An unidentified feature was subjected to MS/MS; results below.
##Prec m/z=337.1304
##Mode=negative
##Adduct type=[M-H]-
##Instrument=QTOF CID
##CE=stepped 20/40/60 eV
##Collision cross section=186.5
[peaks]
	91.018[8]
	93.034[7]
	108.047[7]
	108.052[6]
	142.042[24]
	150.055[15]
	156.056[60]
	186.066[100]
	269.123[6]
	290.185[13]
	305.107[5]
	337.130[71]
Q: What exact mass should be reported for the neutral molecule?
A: 338.1379
Q: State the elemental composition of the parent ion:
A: C18H17N4O3-
Q: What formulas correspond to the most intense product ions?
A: 305.107 C17H13N4O2-, 156.056 C9H6N3-, 150.055 C8H8NO2-, 142.042 C8H4N3-, 108.047 C6H6NO-, 93.034 C6H5O-, 91.018 C6H3O-
Q: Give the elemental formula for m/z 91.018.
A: C6H3O-
Q: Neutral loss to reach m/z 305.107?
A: CH4O
Q: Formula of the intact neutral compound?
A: C18H18N4O3
Q: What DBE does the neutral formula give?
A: 12
Q: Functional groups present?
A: amide, benzene ring, imidazole
Q: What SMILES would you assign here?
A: CC(=O)Nc1cccc(OCCNC(=O)c2ccc3[nH]cnc3c2)c1
